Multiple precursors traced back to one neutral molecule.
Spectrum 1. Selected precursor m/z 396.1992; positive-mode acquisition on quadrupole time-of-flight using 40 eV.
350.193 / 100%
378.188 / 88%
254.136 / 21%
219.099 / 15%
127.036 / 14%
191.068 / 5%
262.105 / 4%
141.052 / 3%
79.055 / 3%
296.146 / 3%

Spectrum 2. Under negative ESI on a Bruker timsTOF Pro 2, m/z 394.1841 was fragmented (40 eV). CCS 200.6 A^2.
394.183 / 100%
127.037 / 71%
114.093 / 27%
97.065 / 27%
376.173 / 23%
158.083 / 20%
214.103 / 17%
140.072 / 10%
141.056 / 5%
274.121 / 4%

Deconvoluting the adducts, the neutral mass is 395.1919 from 396.1992 as [M+H]+, 395.1914 from 394.1841 as [M-H]-.
MolecularFormula: C21H27F2NO4. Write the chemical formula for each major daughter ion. from the [M-H]- precursor, 376.173 C21H24F2NO3-; 158.083 C7H12NO3-; 127.037 C7H5F2-; 114.093 C6H12NO-; 97.065 C6H9O-. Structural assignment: CC(C)(CC(=O)O)CC(=O)N1C2CCC1CC(O)(Cc1ccc(F)cc1F)C2.
